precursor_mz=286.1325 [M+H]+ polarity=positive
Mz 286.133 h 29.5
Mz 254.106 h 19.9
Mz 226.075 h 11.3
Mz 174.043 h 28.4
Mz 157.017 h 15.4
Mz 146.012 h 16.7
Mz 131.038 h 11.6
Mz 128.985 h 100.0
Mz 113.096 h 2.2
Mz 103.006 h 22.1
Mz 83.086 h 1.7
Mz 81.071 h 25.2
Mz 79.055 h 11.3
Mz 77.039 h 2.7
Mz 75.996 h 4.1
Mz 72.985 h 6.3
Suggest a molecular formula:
C13H20ClN3O2
What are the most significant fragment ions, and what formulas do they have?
254.106 C12H17ClN3O+, 174.043 C6H9ClN3O+, 128.985 C4H2ClN2O+, 103.006 C3H4ClN2+, 81.071 C6H9+
Identify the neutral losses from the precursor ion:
CH4O (methanol) to 254.106
Q: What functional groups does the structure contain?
amide, methoxy, pyrazole, aryl chloride
Name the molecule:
4-chloro-1-ethyl-N-[1-(2-methoxyethyl)cyclobutyl]-1H-pyrazole-5-carboxamide
Structure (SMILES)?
CCn1ncc(Cl)c1C(=O)NC1(CCOC)CCC1
Instrument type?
Bruker timsTOF Pro 2
Collision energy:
stepped 20/40/60 eV
Collision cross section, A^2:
165.8
